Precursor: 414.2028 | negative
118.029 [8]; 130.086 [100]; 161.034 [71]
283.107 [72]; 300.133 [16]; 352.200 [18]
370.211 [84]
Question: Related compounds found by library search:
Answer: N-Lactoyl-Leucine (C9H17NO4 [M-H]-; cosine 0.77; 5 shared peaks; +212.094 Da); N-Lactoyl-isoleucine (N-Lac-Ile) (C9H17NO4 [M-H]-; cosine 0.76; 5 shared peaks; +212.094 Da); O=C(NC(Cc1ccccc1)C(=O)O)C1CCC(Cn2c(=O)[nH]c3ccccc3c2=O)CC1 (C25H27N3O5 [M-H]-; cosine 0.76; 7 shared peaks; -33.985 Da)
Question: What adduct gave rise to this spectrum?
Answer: [M-H]-
Question: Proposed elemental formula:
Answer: C22H29N3O5
Question: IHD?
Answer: 10
Question: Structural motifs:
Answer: carboxylic acid, amide, benzene ring, pyrimidine
Question: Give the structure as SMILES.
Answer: CC(C)CC(NC(=O)C1CCC(Cn2c(=O)[nH]c3ccccc3c2=O)CC1)C(=O)O
Question: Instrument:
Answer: Orbitrap ID-X
Question: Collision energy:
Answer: 45% (normalized)
